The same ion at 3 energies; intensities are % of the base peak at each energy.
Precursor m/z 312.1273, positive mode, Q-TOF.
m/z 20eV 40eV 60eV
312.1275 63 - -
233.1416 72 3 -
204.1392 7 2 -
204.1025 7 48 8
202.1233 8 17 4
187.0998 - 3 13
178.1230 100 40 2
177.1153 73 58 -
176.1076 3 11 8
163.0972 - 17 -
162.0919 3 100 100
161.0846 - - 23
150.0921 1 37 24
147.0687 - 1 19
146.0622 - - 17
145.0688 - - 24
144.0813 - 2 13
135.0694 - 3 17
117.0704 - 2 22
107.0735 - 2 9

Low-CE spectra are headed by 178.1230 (C11H16NO+); high-CE spectra are headed by 162.0919 (C10H12NO+).
{"adduct": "[M+H]+", "fragments": "233.1416 C14H19NO2+; 204.1025 C12H14NO2+; 202.1233 C13H16NO+; 187.0998 C12H13NO+; 178.1230 C11H16NO+; 177.1153 C11H15NO+; 176.1076 C11H14NO+; 162.0919 C10H12NO+", "formula": "C15H21NO4S", "smiles": "COc1ccc(C)c2c1N(C(=O)C(C)S(C)(=O)=O)CCC2"}
